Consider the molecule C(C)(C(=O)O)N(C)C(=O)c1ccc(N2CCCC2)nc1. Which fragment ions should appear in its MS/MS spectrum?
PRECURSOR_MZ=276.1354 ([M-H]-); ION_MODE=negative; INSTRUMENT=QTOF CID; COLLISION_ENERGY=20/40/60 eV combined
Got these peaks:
mz,intensity
276.1356,999
232.1460,570
230.1294,434
147.0936,348
161.0723,197
204.1149,96
146.0480,56
201.0914,28
